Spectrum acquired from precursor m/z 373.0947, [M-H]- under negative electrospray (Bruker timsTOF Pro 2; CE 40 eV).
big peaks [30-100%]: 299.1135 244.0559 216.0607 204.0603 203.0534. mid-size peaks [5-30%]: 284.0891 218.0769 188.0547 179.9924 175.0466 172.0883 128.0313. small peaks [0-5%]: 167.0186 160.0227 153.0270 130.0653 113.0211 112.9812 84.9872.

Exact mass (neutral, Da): 374.1013. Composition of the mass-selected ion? C18H15F2N4OS-. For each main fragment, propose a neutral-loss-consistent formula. 244.0559 C12H10N3OS-; 204.0603 C10H10N3S-; 172.0883 C10H10N3-. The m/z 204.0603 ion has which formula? C10H10N3S-. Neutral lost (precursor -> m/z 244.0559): C6H5F2N. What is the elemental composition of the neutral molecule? C18H16F2N4OS. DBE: 12. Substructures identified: amide, thioether, benzene ring, aryl fluoride. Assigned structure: CCc1ccc(-c2nnc(SCC(=O)Nc3ccc(F)c(F)c3)[nH]2)cc1.
